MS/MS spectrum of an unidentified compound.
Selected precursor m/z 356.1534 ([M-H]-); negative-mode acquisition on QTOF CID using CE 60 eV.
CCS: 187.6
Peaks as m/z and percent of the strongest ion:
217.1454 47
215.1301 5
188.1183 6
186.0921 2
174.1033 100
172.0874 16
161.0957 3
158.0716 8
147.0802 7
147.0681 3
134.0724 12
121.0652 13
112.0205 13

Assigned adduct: [M-H]-. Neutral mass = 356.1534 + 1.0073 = 357.1607 Da.
Accurate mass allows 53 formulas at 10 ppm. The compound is C18H20FN5O2 (+1.6 ppm, 11 rings plus double bonds).
Can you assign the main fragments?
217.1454 C12H17N4-, loss of C6H2FNO2
215.1301 C12H15N4-, loss of C6H4FNO2
188.1183 C11H14N3-, loss of C7H5FN2O2
174.1033 C10H12N3-, loss of C8H7FN2O2
172.0874 C10H10N3-, loss of C8H9FN2O2
158.0716 C9H8N3-, loss of C9H11FN2O2
134.0724 C7H8N3-, loss of C11H11FN2O2
121.0652 C8H9O-, loss of C10H10FN5O
112.0205 C5H3FNO-, loss of C13H16N4O
In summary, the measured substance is O=C(c1cc(F)cnc1O)N1CC(c2nc(C3CC3)n[nH]2)C(C2CC2)C1, of composition C18H20FN5O2.
